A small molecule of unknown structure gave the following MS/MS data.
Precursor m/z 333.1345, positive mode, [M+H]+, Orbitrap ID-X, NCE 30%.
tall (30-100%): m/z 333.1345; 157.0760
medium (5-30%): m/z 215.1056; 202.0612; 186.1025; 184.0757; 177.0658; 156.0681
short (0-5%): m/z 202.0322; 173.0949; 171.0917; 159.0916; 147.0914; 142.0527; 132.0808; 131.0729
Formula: C19H16N4O2
Smiles: Cn1cc(C=NNC(=O)COc2ccccc2C#N)c2ccccc21
